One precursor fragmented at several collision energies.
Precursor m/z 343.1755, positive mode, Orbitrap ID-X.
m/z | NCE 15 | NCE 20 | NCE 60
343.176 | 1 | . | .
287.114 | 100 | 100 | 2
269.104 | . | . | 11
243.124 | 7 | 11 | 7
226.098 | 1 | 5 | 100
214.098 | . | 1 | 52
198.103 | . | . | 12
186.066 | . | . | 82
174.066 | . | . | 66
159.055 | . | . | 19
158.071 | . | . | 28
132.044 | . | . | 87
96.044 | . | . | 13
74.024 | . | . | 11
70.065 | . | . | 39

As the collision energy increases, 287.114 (C14H15N4O3+) gives way to 226.098 (C13H12N3O+) as the dominant ion.
Adduct: [M+H]+
Formula: C18H22N4O3
Smiles: CC(C)(C)OC(=O)N1CC(Cn2nc(-c3cccnc3)ccc2=O)C1
